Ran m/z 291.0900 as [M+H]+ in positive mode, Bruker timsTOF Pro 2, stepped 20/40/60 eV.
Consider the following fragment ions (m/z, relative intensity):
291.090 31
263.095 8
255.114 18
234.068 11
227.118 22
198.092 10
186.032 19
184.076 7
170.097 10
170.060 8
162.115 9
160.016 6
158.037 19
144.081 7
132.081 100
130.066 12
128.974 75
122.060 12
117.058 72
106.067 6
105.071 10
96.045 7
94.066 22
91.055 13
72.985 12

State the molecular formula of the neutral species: C15H15ClN2O2. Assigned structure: CN1CCN(C(=O)c2ccc(Cl)o2)c2ccccc2C1. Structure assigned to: 1-(5-chlorofuran-2-carbonyl)-4-methyl-2,3,4,5-tetrahydro-1H-1,4-benzodiazepine.
